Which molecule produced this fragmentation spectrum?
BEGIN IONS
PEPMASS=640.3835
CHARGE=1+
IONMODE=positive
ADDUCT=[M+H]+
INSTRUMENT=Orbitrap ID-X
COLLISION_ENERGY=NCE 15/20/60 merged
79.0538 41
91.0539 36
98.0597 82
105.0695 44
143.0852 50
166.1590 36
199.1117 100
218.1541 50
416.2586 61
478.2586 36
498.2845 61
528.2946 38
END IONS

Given [M+H]+, one obtains M = 640.3835 - 1.0073 = 639.3762 Da.
Neutral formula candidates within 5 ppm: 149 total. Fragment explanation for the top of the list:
C37H52F2N3O2P -0.5 ppm, 100%
C38H54FNO4S +0.7 ppm, 100%
C37H53NO8 -1.4 ppm, 100%
Rather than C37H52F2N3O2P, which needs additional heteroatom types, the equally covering C37H53NO8 is selected (-1.4 ppm, RDBE 12).
Which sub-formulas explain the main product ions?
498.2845 C29H40NO6+, loss of C8H14O2
218.1541 C14H20NO+, loss of C23H34O7
143.0852 C11H11+, loss of C26H43NO8
105.0695 C8H9+, loss of C29H45NO8
98.0597 C5H8NO+, loss of C32H46O7
Fragment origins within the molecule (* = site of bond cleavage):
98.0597 *CC(=NOC)C(*)C
Taken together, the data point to Moxidectin (C37H53NO8; CON=C1CC2(CC3CC(CC=C(C)CC(C)C=CC=C4COC5C(O)C(C)=CC(C(=O)O3)C45O)O2)OC(C(C)=CC(C)C)C1C).
